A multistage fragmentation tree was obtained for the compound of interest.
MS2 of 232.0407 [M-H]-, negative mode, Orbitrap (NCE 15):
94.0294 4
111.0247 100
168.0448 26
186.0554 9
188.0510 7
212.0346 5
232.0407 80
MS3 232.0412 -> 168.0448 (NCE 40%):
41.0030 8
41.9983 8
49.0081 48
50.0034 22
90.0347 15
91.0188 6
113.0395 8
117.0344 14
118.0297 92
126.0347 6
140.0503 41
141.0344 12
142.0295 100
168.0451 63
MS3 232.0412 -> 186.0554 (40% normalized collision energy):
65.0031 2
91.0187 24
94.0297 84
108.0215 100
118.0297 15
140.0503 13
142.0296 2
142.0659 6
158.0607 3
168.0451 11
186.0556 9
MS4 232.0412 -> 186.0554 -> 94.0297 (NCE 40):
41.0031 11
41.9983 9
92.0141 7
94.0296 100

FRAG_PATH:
C12H7FNO3- -(CHFO2)-> C11H6NO-
1. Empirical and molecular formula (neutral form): C12H8FNO3
2. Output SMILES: O=C(O)c1ccnc(Oc2ccccc2F)c1
